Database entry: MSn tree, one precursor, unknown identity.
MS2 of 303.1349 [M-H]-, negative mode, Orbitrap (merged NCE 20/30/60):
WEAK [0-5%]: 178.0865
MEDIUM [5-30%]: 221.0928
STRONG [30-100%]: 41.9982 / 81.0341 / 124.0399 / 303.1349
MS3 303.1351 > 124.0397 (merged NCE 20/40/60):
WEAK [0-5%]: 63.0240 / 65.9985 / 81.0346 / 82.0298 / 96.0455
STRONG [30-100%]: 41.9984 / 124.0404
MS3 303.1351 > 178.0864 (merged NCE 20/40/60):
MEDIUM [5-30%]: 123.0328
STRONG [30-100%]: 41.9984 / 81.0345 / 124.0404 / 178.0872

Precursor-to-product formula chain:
C16H19N2O4- -(C10H13NO2)-> C6H6NO2-
C16H19N2O4- -(C6H7NO2)-> C10H12NO2-
Formula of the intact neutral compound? C16H20N2O4. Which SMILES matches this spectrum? Cc1occc1C(=O)NCCCCNC(=O)c1ccoc1C. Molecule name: 2-methyl-N-{4-[(2-methyl-3-furoyl)amino]butyl}-3-furamide.
